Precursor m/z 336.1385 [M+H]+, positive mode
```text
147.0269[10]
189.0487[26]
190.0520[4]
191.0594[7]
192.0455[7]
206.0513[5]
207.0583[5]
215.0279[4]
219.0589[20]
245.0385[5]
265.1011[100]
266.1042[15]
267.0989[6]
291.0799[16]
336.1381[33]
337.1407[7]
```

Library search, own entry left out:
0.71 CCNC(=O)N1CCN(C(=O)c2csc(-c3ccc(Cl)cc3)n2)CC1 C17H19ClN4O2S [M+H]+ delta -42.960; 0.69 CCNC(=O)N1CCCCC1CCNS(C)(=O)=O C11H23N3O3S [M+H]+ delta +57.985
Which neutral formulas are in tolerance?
C16H21N3O3S (+2.6 ppm), C13H19F2N3O5 (+5.8 ppm), C8H20ClF2N7O3 (+8.4 ppm); 59 CHNOPSFCl formulas within 10 ppm
Proposed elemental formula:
C16H21N3O3S
Structure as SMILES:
CCNC(=O)Nc1nc(-c2ccc(OC)c(COCC)c2)cs1
Library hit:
1-{4-[3-(ethoxymethyl)-4-methoxyphenyl]-1,3-thiazol-2-yl}-3-ethylurea
MS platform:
Bruker timsTOF Pro 2
Energy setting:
stepped 20/40/60 eV
Collision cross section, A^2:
186.5
